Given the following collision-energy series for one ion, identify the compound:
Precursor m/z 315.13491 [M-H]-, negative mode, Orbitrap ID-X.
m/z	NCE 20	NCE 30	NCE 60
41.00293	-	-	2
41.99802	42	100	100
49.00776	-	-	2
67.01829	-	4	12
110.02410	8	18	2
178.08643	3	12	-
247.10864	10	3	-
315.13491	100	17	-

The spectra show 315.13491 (C17H19N2O4-) as the strongest signal at low energy, with 41.99802 (CNO-) taking its place at high energy.
FORMULA: C17H20N2O4
SMILES: N(CCNC(=O)c1ccco1)C(=O)c1cccc(OCCC)c1
